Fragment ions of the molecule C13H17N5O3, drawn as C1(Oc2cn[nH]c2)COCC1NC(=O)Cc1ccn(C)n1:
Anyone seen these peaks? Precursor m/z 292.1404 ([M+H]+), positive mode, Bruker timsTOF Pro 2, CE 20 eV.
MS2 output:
M/Z	95.061	123.056	125.071	135.056	140.082	143.082	152.082	153.066	170.093	274.130	292.141
height	49.6	78.7	2.1	4.0	4.8	4.3	2.7	5.6	71.1	17.6	100.0
CCS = 164.0
